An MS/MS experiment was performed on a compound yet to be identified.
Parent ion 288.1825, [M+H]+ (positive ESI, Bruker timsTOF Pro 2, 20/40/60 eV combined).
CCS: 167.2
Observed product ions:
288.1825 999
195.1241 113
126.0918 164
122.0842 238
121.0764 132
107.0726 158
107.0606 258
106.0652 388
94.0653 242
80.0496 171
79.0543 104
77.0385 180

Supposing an [M+H]+ ion, M works out to 288.1825 - 1.0073 = 287.1752 Da.
We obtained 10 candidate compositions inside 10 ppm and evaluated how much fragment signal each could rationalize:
C12H22FN5O2 -1.8 ppm, 100%
C15H21N5O +2.1 ppm, 100%
C13H26N3O2P -3.6 ppm, 95%
C12H25N5OS -9.6 ppm, 100%
Rather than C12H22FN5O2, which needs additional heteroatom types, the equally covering C15H21N5O is selected (+2.1 ppm, RDBE 8).
Product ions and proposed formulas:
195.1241 C9H15N4O+, loss of C6H7N
122.0842 C7H10N2+, loss of C8H12N3O
121.0764 C7H9N2+, loss of C8H13N3O
107.0726 C7H9N+, loss of C8H13N4O
107.0606 C6H7N2+, loss of C9H15N3O
106.0652 C7H8N+, loss of C8H14N4O
94.0653 C6H8N+, loss of C9H14N4O
80.0496 C5H6N+, loss of C10H16N4O
77.0385 C6H5+, loss of C9H17N5O
Structural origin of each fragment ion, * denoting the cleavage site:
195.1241 *CN1CC(OC)C(c2cn(C)nn2)C1
122.0842 *N(*)Cc1ccncc1C
121.0764 *N(*)Cc1ccncc1C
107.0726 *Cc1ccncc1C
Hit: 4-{[(3S,4S)-3-methoxy-4-(1-methyl-1H-1,2,3-triazol-4-yl)pyrrolidin-1-yl]methyl}-3-methylpyridine, C15H21N5O, COC1CN(Cc2ccncc2C)CC1c1cn(C)nn1
